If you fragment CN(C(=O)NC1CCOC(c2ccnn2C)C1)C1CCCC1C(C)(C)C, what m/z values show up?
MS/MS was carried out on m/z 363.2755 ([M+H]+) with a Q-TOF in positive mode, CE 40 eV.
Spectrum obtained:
69.0701  63 [C5H9+]; 83.0857  39 [C6H11+]; 121.0764  100 [C7H9N2+]; 125.1327  83 [C9H17+]; 135.0918  36 [C8H11N2+]; 147.0920  47 [C9H11N2+]; 165.1029  98 [C9H13N2O+]; 208.1085  54 [C10H14N3O2+]
